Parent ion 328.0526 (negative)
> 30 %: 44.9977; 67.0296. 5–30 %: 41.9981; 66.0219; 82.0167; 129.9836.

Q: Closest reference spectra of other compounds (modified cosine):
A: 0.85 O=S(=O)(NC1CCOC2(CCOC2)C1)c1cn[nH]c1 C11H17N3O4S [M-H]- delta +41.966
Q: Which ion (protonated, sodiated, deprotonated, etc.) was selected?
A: [M+Cl]-
Q: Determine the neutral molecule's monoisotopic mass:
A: 293.0834
Q: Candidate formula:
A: C13H15N3O3S
Q: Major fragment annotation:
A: 67.0296 C3H3N2-; 66.0219 C3H2N2-
Q: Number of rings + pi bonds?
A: 8
Q: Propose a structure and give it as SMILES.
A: n1cc(S(=O)(=O)NC2CCc3c(OC)cccc32)c[nH]1
Q: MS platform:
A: Orbitrap ID-X
Q: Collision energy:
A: NCE 60
